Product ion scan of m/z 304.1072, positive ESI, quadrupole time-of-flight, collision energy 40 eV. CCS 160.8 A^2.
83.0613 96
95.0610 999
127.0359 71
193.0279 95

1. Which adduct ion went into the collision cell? [M+H]+
2. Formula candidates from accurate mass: C13H13F4N3O (+1.5 ppm), C10H15ClFN7O (-3.8 ppm), C16H12F3N3 (+5.3 ppm), C13H16F3N3S (-5.9 ppm); 45 CHNOPSFCl formulas within 10 ppm
3. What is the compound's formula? C13H13F4N3O
4. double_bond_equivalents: 7
5. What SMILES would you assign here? Cn1nccc1CNCc1c(F)cccc1OC(F)(F)F
